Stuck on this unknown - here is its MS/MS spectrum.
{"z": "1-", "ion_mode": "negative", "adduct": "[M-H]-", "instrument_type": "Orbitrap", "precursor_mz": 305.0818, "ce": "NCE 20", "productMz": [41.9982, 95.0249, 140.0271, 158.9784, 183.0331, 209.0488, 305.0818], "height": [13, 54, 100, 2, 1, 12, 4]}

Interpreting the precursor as [M-H]- gives M = 305.0818 + 1.0073, i.e. 306.0891 Da.
Mass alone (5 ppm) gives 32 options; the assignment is C14H15ClN4O2, error +2.4 ppm, RDBE 9.
Breaking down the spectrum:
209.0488 C10H10ClN2O-, loss of C4H4N2O
140.0271 C7H7ClN-, loss of C7H7N3O2
95.0249 C4H3N2O-, loss of C10H11ClN2O
41.9982 CNO-, loss of C13H14ClN3O; cyanate
Likely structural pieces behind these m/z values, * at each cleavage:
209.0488 *CCNC(=O)Nc1cccc(Cl)c1C
140.0271 *Nc1cccc(Cl)c1C
95.0249 *n1ncccc1=O
Structure: N(CCn1ncccc1=O)C(=O)Nc1cccc(Cl)c1C (C14H15ClN4O2).
